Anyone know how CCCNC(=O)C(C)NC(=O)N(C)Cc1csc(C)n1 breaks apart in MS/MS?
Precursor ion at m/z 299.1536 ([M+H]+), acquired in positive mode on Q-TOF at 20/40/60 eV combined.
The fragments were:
Small: m/z 86.097 [C5H12N+]
Medium: m/z 240.081 [C10H14N3O2S+], 70.996, 157.098 [C7H13N2O2+]
Large: m/z 112.022 [C5H6NS+], 143.064 [C6H11N2S+], 212.086 [C9H14N3OS+], 169.044 [C7H9N2OS+]
